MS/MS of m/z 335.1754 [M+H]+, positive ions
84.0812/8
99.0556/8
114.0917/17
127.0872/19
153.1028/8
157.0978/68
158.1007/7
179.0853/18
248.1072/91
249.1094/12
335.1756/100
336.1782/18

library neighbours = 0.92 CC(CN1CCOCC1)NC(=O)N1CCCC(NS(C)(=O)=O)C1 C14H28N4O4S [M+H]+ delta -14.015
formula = C13H26N4O4S
precursor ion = C13H27N4O4S+
fragments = 248.1072 C9H18N3O3S+; 179.0853 C6H15N2O2S+; 157.0978 C7H13N2O2+; 127.0872 C6H11N2O+; 114.0917 C6H12NO+
diagnostic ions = 84.0812 = tetrahydropyridinium (piperidine type)
smiles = CS(=O)(=O)NC1CCCN(C(=O)NCCN2CCOCC2)C1
instrument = Bruker timsTOF Pro 2
collision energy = stepped 20/40/60 eV
ccs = 171.1
